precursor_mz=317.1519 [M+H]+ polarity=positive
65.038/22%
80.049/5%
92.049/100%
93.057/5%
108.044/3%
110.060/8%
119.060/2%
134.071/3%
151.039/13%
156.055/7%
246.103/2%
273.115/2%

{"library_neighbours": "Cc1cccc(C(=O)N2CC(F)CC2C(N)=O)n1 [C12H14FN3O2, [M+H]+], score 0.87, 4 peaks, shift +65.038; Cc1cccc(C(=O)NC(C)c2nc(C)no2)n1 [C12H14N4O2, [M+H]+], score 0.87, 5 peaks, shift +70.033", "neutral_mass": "316.1436", "candidate_formulas": "C7H19ClF2N10 (-1.4 ppm), C12H26F2N2OS2 (-2.7 ppm), C18H16N6 (+3.1 ppm), C10H17F5N6 (+3.6 ppm), C11H26Cl2N4O2 (+4.2 ppm); 25 CHNOPSFCl formulas within 5 ppm", "formula": "C18H16N6", "fragments": "93.057 C6H7N+; 92.049 C6H6N+; 80.049 C5H6N+", "groups": "benzene ring, pyridine, pyrazole, pyrimidine", "smiles": "Cc1cccc(-n2ncc3c(NCc4cccnc4)ncnc32)c1", "instrument": "Orbitrap ID-X", "collision_energy": "NCE 60%"}
